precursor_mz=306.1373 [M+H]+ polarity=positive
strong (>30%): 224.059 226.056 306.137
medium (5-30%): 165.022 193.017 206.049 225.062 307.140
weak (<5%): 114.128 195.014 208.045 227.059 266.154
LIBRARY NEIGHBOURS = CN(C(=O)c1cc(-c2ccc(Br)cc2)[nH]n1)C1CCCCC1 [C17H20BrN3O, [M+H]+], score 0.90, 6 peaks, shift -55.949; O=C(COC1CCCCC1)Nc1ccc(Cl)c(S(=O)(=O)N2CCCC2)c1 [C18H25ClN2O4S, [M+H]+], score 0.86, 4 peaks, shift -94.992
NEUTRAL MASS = 305.1295
FORMULA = C16H20ClN3O
PRECURSOR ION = C16H21ClN3O+
RDBE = 8
SMILES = CN(C(=O)Cc1n[nH]c2c(Cl)cccc12)C1CCCCC1
INSTRUMENT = Bruker timsTOF Pro 2
COLLISION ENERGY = 20 eV
CCS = 173.6
